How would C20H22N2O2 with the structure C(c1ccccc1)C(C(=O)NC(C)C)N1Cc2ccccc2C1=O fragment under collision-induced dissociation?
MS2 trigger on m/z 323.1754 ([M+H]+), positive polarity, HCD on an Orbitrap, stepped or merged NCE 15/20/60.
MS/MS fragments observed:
strong (>30%): 236.1065 [C16H14NO+] 264.1015 [C17H14NO2+]
medium (5-30%): 91.0541 [C7H7+] 105.0697 [C8H9+] 134.0599 [C8H8NO+] 103.0540 [C8H7+] 323.1750 [C20H23N2O2+] 130.0650 [C9H8N+] 158.0599 [C10H8NO+] 218.0963 [C16H12N+]
weak (<5%): 191.0854 [C15H11+] 119.0490 [C8H7O+]
